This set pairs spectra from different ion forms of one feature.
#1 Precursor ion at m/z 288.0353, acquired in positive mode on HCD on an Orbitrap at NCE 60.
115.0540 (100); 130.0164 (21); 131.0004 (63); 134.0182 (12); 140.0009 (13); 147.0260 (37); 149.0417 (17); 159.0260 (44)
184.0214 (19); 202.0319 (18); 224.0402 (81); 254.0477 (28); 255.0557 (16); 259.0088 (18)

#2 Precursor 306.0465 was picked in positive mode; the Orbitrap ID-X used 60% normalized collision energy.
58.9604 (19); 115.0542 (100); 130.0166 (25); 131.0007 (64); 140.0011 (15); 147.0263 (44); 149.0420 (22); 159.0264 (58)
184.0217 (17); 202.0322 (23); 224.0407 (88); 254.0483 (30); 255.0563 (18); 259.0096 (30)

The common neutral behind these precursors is 305.0386 from 288.0353 as [M+H-H2O]+; 305.0392 from 306.0465 as [M+H]+.
{"formula": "C14H12ClN3OS", "fragments": "from the [M+H-H2O]+ precursor, 159.0260 C10H7S+, 149.0417 C9H9S+, 147.0260 C9H7S+, 140.0009 C5H3ClN3+, 130.0164 C4H5ClN3+", "smiles": "OC(CNc1ncc(Cl)cn1)c1csc2ccccc12"}
